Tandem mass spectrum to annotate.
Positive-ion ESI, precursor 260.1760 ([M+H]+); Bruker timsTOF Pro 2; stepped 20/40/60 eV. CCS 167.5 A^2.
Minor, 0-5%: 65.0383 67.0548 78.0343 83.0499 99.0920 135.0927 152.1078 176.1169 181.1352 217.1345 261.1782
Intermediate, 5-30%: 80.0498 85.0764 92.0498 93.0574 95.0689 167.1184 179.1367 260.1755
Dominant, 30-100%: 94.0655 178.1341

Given [M+H]+, one obtains M = 260.1760 - 1.0073 = 259.1687 Da.
Accurate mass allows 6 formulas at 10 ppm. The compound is C15H21N3O (+1.0 ppm, 7 rings plus double bonds).
Assigned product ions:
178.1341 C10H16N3+, loss of C5H6O
167.1184 C9H15N2O+, loss of C6H7N
94.0655 C6H8N+, loss of C9H14N2O
93.0574 C6H7N+, loss of C9H15N2O
92.0498 C6H6N+, loss of C9H16N2O
85.0764 C4H9N2+, loss of C11H13NO
80.0498 C5H6N+, loss of C10H16N2O
Which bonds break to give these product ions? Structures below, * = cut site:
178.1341 *N1CCN(Cc2cccnc2)CC1
167.1184 *N1CCN(C(=O)C2CCC2)CC1
94.0655 *Cc1cccnc1
93.0574 *Cc1cccnc1
Pretty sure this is c1cncc(CN2CCN(C(=O)C3CCC3)CC2)c1 - formula checks out as C15H21N3O.
